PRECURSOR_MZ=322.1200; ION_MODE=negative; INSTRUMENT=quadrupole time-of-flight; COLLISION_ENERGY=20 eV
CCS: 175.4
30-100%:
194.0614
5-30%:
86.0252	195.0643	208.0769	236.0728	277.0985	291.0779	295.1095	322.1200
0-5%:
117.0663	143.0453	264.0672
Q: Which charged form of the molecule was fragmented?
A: [M-H]-
Q: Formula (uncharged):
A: C18H17N3O3
Q: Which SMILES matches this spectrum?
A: CNC(=O)C(O)CNC(=O)c1ccccc1-c1ccccc1C#N
